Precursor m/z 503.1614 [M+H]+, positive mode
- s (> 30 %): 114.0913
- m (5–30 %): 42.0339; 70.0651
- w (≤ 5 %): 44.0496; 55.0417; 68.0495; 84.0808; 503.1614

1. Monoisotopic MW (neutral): 502.1538
2. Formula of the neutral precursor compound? C25H28Cl2N4O3
3. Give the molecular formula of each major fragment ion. 114.0913 C6H12NO+; 84.0808 C5H10N+; 70.0651 C4H8N+; 42.0339 C2H4N+
4. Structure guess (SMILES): CCCC(NC(=O)C(C#N)=Cc1nc(Cl)ccc1Cl)c1ccc(OCCN2CCOCC2)cc1
5. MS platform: Orbitrap ID-X, MSn scans merged into one pseudo-MS2
6. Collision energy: NCE 20/30/40/60 merged
